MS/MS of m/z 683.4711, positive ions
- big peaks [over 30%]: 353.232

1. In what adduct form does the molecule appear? [2M+Na]+
2. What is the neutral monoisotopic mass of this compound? 330.2420
3. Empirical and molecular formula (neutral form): C19H30N4O
4. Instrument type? Bruker timsTOF Pro 2
5. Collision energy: 20 eV
6. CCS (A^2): 278.9
